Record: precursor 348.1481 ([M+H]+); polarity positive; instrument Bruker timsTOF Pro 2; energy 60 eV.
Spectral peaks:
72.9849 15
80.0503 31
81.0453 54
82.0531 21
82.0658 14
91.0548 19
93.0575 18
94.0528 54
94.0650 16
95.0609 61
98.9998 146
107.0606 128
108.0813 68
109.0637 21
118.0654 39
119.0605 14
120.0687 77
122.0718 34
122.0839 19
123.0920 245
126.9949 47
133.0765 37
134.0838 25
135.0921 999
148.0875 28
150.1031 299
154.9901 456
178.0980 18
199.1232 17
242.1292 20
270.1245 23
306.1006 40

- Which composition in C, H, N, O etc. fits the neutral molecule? C18H22ClN3O2
- Proposed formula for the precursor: C18H23ClN3O2+
- Fragment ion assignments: 154.9901 C7H4ClO2+; 150.1031 C8H12N3+; 135.0921 C8H11N2+
- Which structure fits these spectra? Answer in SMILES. CC(C)Oc1cccc(C(=O)NCc2cnc3n2CCCC3)c1Cl
